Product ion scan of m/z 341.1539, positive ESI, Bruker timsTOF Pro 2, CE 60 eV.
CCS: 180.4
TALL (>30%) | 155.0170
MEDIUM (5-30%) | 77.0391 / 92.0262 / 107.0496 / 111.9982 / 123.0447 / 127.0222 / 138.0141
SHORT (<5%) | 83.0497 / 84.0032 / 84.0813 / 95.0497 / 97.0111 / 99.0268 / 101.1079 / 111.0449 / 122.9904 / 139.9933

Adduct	[M+H]+
Neutral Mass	340.1457
Formula	C16H24N2O4S
Groups	amide, methoxy, secondary amine, benzene ring, piperazine
Smiles	N1CCN(C(=O)C(C)CS(=O)(=O)c2ccc(OC)cc2)C(C)C1
